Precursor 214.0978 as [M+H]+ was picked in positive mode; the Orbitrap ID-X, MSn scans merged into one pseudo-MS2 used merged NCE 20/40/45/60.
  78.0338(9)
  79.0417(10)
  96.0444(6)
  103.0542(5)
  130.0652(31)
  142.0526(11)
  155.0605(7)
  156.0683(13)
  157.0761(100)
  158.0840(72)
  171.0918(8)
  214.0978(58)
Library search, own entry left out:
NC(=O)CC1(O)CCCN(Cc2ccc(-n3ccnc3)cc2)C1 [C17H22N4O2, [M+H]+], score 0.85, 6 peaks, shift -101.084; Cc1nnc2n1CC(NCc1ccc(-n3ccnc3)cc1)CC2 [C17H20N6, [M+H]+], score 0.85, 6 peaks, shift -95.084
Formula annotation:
C12H11N3O
What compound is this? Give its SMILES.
O=C1NCCc2[nH]c(-c3ccncc3)cc21
